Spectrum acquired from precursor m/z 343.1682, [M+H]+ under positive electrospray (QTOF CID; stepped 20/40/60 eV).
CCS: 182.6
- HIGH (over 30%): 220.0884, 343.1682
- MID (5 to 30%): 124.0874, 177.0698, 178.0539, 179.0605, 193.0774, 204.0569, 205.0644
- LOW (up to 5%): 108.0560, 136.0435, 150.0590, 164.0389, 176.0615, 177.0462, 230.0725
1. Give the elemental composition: C17H19FN6O
2. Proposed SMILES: N1(c2cc(C)[nH]n2)CCN(c2ncnc3cc(F)c(OC)cc23)CC1
